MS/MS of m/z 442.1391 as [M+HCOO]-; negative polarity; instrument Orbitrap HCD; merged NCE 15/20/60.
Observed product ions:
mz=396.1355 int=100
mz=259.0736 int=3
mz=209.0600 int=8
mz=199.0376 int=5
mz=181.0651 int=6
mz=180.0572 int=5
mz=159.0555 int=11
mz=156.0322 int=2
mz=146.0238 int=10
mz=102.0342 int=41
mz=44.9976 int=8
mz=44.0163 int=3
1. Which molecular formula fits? C24H19N3O3
2. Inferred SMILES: Cn1nc(CNC(=O)c2ccccc2C(=O)c2ccccc2)c2ccccc2c1=O
